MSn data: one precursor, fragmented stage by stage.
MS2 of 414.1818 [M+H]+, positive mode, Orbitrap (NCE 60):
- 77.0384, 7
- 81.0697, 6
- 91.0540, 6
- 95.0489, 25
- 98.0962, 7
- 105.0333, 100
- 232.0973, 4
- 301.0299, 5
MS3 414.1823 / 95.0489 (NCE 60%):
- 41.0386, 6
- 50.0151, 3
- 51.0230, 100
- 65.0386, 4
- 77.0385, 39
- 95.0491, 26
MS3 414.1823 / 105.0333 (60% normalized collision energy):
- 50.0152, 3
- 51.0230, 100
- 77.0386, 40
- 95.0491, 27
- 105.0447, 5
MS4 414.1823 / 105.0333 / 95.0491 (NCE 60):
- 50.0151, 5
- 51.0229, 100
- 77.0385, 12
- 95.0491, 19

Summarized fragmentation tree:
C25H24N3O3+, minus C18H19N3O2 gives C7H5O+
Question: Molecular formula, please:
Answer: C25H23N3O3
Question: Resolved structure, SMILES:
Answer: COC(=O)c1ccc2c(c1)nc(NC(=O)c1ccccc1)n2CCCc1ccccc1
